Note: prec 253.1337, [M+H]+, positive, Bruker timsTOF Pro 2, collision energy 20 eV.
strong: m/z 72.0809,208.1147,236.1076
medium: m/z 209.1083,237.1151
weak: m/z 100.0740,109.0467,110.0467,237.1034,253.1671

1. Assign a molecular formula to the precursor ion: C13H18FN2O2+
2. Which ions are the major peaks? 237.1151 C13H16FNO2+; 236.1076 C13H15FNO2+; 209.1083 C11H14FN2O+; 208.1147 C12H15FNO+; 72.0809 C4H10N+
3. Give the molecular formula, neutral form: C13H17FN2O2
4. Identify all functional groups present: amide, benzene ring, aryl fluoride
5. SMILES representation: C(C)(C)(CNC(=O)Cc1cccc(F)c1)C(N)=O
